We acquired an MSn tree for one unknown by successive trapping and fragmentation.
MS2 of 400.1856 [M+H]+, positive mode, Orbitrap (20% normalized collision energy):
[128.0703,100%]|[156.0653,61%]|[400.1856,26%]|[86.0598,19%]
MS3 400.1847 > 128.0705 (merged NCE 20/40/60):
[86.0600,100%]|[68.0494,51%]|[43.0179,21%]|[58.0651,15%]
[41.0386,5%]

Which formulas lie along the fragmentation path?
C19H25F3N3O3+ -(C13H15F3N2O)-> C6H10NO2+
Q: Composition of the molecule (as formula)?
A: C19H24F3N3O3
Q: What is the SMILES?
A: CC(=O)N1CC(O)CC1C(=O)NC1CN(CC(F)(F)F)CC1c1ccccc1
